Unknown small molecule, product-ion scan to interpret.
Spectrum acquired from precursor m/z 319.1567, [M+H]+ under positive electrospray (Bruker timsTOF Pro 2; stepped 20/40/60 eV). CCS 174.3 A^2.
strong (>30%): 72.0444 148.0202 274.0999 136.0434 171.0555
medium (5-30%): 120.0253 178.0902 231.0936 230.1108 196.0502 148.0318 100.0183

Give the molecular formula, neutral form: C16H19FN4O2. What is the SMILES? CN(C)C(=O)NC1CCN(C(=O)c2ccc(F)c(C#N)c2)CC1.
